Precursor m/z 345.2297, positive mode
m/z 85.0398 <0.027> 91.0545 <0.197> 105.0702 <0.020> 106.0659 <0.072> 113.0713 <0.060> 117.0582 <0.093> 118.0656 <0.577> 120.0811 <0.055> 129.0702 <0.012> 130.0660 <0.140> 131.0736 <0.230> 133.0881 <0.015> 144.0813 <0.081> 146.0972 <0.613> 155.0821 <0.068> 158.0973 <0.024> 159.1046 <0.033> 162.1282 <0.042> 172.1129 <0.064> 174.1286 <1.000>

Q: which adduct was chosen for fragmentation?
[M+H]+
Candidate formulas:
C14H31F3N4S (+0.8 ppm), C13H30F2N4O4 (-3.2 ppm), C19H28N4O2 (+3.5 ppm), C9H26F2N10O2 (+4.6 ppm), C14H28F4N4O (+7.3 ppm); 21 CHNOPSFCl formulas within 10 ppm
Neutral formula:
C19H28N4O2
Identify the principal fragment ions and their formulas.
174.1286 C12H16N+, 146.0972 C10H12N+, 118.0656 C8H8N+
The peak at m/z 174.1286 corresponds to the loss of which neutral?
C7H13N3O2
Notable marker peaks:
91.0545 = benzyl/tropylium
Proposed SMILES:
CC(=O)NC1CCN(C(=O)NCc2ccccc2N2CCCCC2)C1
Which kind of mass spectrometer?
Bruker timsTOF Pro 2
Collision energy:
60 eV
